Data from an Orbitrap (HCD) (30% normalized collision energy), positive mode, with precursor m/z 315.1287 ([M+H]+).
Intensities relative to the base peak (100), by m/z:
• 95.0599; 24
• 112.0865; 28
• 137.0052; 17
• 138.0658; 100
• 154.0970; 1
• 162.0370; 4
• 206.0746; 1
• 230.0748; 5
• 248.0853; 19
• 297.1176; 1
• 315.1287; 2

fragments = 248.0853 C12H14N3OS+, 230.0748 C12H12N3S+, 162.0370 C9H8NS+, 138.0658 C6H8N3O+, 137.0052 C7H5OS+, 112.0865 C5H10N3+, 95.0599 C5H7N2+
formula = C16H18N4OS
groups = amide; thiophene; imidazole
smiles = O=C(CC(c1ccsc1)n1cccc1)NCCc1cnc[nH]1
